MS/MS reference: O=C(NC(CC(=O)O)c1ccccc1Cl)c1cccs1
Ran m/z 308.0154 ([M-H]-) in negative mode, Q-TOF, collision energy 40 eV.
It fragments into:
82.9962:100 119.0495:9 126.0019:42
